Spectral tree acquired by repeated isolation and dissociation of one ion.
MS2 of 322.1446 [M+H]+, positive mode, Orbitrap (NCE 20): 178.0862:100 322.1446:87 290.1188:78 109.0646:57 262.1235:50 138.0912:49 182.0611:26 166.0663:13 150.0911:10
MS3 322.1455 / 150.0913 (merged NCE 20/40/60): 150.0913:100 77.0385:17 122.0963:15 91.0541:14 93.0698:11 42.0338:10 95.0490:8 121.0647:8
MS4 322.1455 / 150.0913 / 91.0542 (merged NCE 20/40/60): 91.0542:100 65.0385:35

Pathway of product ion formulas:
C17H21FNO4+, minus C8H9FO3 gives C9H12NO+, minus C2H5NO gives C7H7+
Empirical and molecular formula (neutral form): C17H20FNO4. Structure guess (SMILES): COC(=O)C1CC12CCN(C(=O)COc1ccc(F)cc1)CC2.
